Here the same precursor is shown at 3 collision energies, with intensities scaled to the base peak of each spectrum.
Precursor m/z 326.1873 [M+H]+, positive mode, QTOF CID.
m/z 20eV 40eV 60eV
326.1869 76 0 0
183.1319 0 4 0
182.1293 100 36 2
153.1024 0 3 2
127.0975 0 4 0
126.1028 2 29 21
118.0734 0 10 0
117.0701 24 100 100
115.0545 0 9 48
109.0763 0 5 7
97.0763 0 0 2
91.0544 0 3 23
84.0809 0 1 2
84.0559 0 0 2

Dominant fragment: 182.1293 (C9H16N3O+) at low energy, 117.0701 (C9H9+) at high energy.
Propose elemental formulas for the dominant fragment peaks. 182.1293 C9H16N3O+, 126.1028 C6H12N3+, 117.0701 C9H9+, 115.0545 C9H7+, 91.0544 C7H7+. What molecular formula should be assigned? C19H23N3O2. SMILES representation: C1CC(c2noc(CC)n2)CN(C(=O)C2CCc3ccccc32)C1. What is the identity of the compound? 1-(2,3-dihydro-1H-indene-1-carbonyl)-3-(5-ethyl-1,2,4-oxadiazol-3-yl)piperidine.
